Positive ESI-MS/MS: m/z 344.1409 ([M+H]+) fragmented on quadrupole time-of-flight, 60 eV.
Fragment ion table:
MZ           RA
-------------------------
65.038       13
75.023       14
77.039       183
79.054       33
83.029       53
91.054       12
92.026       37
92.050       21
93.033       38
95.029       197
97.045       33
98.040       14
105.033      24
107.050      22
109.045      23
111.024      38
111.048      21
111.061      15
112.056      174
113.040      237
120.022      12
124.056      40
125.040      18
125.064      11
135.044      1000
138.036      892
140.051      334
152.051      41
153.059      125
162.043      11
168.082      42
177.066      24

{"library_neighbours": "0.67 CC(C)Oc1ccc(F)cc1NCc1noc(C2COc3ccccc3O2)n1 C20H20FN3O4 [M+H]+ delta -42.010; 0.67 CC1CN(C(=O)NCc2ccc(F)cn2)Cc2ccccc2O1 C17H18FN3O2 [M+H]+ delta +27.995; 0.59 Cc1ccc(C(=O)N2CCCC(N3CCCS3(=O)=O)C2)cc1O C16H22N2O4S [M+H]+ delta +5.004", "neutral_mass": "343.1332", "candidate_formulas": "C18H18FN3O3 (+1.2 ppm), C14H17N9S (+2.5 ppm), C15H25ClF3NS (-3.5 ppm); 57 CHNOPSFCl formulas within 10 ppm", "formula": "C18H18FN3O3", "fragments": "140.051 C7H7FNO+; 138.036 C7H5FNO+; 113.040 C6H6FO+", "groups": "methoxy, aniline nitrogen, benzene ring, aryl fluoride", "smiles": "CCOc1cc(F)ccc1NCc1nnc(-c2ccccc2OC)o1"}
